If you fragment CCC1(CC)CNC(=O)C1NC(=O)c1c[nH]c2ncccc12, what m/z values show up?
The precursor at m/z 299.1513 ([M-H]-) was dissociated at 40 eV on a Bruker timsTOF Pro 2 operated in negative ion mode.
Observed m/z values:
117.045 100 C7H5N2-
155.119 21 C8H15N2O-
142.041 10 C8H4N3-
181.098 2 C9H13N2O2-
CCS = 177.2
